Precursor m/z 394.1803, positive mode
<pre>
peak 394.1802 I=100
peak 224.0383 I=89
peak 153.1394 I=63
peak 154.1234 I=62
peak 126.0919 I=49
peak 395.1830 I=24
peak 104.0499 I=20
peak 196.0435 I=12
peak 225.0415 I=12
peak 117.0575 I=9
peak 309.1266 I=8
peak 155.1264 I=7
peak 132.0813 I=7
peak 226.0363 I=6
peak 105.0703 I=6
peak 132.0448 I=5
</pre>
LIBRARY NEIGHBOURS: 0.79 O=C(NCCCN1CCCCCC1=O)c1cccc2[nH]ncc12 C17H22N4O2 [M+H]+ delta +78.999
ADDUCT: [M+H]+
CANDIDATE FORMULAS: C19H27N3O4S (+2.0 ppm), C16H31ClF3NO2S (+3.6 ppm), C13H29F2N3O6S (-3.8 ppm); 90 CHNOPSFCl formulas within 10 ppm
FORMULA: C19H27N3O4S
FRAGMENTS: 224.0383 C10H10NO3S+, 154.1234 C9H16NO+, 153.1394 C9H17N2+, 126.0919 C7H12NO+, 104.0499 C7H6N+
GROUPS: amide, lactam, aniline nitrogen, sulfonamide, benzene ring
SMILES: CCC(CCNC(=O)c1cccc(N2CCCS2(=O)=O)c1)N1CCCC1=O
INSTRUMENT: Bruker timsTOF Pro 2
COLLISION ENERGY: 20/40/60 eV combined
CCS: 184.6
